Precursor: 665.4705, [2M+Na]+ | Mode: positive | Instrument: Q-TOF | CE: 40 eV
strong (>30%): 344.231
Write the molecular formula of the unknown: C18H31N3O2
Q: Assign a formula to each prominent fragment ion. 344.231 C18H31N3NaO2+
